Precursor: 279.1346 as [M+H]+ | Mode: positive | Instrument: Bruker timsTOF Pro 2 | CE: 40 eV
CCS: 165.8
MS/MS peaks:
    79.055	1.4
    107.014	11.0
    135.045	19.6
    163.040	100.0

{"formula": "C14H18N2O4", "smiles": "NCC1CN(C(=O)c2ccc3c(c2)OCCO3)CCO1", "name": "1-[4-(2,3-dihydro-1,4-benzodioxine-6-carbonyl)morpholin-2-yl]methanamine"}
